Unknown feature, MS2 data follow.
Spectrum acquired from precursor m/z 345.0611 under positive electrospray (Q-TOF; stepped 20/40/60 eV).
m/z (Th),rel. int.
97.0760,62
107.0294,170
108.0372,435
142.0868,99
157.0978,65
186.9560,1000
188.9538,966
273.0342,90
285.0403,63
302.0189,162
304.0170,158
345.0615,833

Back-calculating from [M+H]+, 345.0611 - 1.0073 yields a neutral mass of 344.0538 Da.
The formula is C14H18BrFN2O2 (+0.7 ppm, RDBE 6).
Major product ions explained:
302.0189 C12H14BrFNO2+, loss of C2H5N
285.0403 C12H15BrFN2+, loss of C2H4O2
186.9560 C7H5BrF+, loss of C7H14N2O2
157.0978 C7H13N2O2+, loss of C7H6BrF
142.0868 C7H12NO2+, loss of C7H7BrFN
108.0372 C7H5F+, loss of C7H14BrN2O2
107.0294 C7H4F+, loss of C7H15BrN2O2
97.0760 C5H9N2+, loss of C9H10BrFO2
Annotation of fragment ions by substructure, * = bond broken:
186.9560 *Cc1cc(F)cc(Br)c1
157.0978 *N1CCN(C(=O)COC)CC1
142.0868 *CCN(CC*)C(=O)COC
108.0372 *Cc1cc(*)cc(F)c1
Everything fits 1-{4-[(3-bromo-5-fluorophenyl)methyl]piperazin-1-yl}-2-methoxyethan-1-one, C14H18BrFN2O2, SMILES O(C)CC(=O)N1CCN(Cc2cc(F)cc(Br)c2)CC1.
